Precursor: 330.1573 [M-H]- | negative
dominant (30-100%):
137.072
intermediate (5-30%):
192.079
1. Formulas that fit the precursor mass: C16H21N5O3 (+0.4 ppm), C14H26N3O4P (-4.6 ppm), C15H26ClN3O3 (-5.1 ppm); 36 CHNOPSFCl formulas within 10 ppm
2. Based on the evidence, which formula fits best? C16H21N5O3
3. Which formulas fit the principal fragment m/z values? 192.079 C9H10N3O2-; 137.072 C7H9N2O-
4. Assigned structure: Cc1conc1NC(=O)N1CCC(Oc2cccnc2N(C)C)C1
5. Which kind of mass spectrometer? Bruker timsTOF Pro 2
6. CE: 20/40/60 eV combined
7. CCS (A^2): 185.0
